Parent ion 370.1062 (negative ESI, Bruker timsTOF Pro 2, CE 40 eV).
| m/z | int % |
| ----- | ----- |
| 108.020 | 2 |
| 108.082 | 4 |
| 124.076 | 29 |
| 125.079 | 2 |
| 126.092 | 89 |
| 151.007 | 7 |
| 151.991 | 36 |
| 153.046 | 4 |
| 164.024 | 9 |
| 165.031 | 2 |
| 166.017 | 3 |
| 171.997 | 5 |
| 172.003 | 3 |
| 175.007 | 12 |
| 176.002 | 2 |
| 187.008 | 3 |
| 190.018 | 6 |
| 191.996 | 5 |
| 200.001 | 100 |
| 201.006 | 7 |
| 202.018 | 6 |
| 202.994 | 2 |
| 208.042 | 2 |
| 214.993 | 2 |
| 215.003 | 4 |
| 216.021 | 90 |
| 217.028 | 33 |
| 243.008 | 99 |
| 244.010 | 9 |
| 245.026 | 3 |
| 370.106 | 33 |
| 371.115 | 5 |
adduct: [M-H]-
candidate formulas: C18H18ClN5O2 (-3.8 ppm), C15H27ClFNO2S2 (-5.7 ppm), C18H20ClF2NO3 (+9.4 ppm); 110 CHNOPSFCl formulas within 10 ppm
formula: C18H18ClN5O2
fragments: 243.008 C11H4ClN4O-, 200.001 C10H3ClN3-, 126.092 C7H12NO-
smiles: N#Cc1cc(Cl)ccc1-n1ccc(NC(=O)N2CCC3CCC(O)C32)n1
